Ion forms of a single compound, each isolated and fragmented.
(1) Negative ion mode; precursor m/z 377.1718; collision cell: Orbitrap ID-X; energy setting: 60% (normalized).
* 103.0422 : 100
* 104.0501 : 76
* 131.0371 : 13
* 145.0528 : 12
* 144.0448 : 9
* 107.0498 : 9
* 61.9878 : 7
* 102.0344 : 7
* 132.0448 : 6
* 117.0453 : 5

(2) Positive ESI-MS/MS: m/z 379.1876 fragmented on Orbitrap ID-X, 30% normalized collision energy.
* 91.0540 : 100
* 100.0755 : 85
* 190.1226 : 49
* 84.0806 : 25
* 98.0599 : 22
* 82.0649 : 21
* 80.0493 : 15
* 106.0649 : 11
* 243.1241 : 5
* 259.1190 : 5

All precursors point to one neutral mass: 378.1791 from 377.1718 as [M-H]-; 378.1803 from 379.1876 as [M+H]+.
Assigned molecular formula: C20H22N6O2
What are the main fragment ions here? from the [M-H]- precursor, 144.0448 C9H6NO-, 107.0498 C7H7O-, 104.0501 C7H6N-, 103.0422 C7H5N-, 102.0344 C7H4N-
Proposed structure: O=C(CN1CCC(OCc2ccccc2)C1)Nc1cccc(-c2nn[nH]n2)c1
Best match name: 2-[3-(benzyloxy)pyrrolidin-1-yl]-N-[3-(2H-1,2,3,4-tetrazol-5-yl)phenyl]acetamide
